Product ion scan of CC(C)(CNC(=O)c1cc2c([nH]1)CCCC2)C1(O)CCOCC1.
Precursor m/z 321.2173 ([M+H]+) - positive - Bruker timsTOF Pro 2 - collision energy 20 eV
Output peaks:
strong (>30%): 148.0761 [C9H10NO+] 177.1031 [C10H13N2O+] 303.2074 [C18H27N2O2+]
weak (<5%): 156.1389 [C9H18NO+] 321.2185 [C18H29N2O3+]
